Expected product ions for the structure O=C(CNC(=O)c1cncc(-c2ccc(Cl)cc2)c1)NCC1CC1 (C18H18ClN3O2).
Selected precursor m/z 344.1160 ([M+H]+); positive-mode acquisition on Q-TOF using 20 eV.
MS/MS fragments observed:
S (>30%)	216.022 [C12H7ClNO+] 245.048 [C13H10ClN2O+] 273.043 [C14H10ClN2O2+] 344.117 [C18H19ClN3O2+]
M (5-30%)	72.081 [C4H10N+]
